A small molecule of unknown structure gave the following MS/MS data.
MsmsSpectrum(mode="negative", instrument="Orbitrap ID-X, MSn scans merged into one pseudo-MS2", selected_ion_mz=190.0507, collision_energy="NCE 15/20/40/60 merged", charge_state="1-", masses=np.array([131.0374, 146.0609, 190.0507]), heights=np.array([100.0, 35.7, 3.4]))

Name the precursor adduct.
[M-H]-
What's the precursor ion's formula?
C10H8NO3-
What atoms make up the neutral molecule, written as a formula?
C10H9NO3
Can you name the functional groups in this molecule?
carboxylic acid; methoxy; benzene ring; indole
SMILES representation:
COc1c(C(=O)O)[nH]c2ccccc12
